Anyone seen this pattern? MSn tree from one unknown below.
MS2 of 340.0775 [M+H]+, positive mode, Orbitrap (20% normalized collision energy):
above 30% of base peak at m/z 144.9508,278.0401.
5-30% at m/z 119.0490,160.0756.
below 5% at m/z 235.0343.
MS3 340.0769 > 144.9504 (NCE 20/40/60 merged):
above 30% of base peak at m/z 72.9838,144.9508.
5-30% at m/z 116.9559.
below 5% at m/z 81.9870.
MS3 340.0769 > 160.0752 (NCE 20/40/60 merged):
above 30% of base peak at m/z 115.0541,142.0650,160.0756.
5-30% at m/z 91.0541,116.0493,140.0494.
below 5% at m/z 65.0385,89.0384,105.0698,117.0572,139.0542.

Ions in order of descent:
C16H19ClNO3S+ -(C11H17NO2)-> C5H2ClOS+
C16H19ClNO3S+ -(C6H9ClO2S)-> C10H10NO+
formula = C16H18ClNO3S
smiles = Cc1ccc(C(CNC(=O)c2ccc(Cl)s2)OCCO)cc1
